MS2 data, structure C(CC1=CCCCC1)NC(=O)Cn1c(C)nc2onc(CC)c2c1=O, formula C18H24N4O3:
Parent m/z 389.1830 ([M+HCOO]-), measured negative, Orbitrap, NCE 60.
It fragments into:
41.998,23
44.998,100
65.998,20
97.040,33
107.061,20
163.038,18
178.061,73
192.077,35
